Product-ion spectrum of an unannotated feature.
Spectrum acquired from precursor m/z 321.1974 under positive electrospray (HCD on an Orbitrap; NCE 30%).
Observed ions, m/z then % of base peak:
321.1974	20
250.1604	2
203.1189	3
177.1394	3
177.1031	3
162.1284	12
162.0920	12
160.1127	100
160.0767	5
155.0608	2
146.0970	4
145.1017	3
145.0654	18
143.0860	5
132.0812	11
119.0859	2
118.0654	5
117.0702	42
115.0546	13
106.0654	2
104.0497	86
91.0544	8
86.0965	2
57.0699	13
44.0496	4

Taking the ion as [M+H]+, the neutral mass is 321.1974 - 1.0073 = 320.1901 Da.
Mass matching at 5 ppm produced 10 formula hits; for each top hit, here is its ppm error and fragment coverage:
C18H25FN2O2 +0.4 ppm, 99%
C19H29O2P -1.2 ppm, 29%
C21H24N2O +3.9 ppm, 100%
The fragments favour C21H24N2O (+3.9 ppm; RDBE 11).
Taking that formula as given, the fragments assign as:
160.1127 C11H14N+, loss of C10H11NO
145.0654 C10H9O+, loss of C11H16N2
117.0702 C9H9+, loss of C12H16N2O
104.0497 C7H6N+, loss of C14H19NO
57.0699 C4H9+, loss of C17H16N2O; butyl cation
Fragment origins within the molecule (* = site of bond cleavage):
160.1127 *N=C(CC(C)C)c1ccccc1
145.0654 *C(=O)C1CC1c1ccccc1
117.0702 *C1CC1c1ccccc1
104.0497 *N=C(*)c1ccccc1
Candidate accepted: CC(C)CC(=NNC(=O)C1CC1c1ccccc1)c1ccccc1, C21H24N2O.
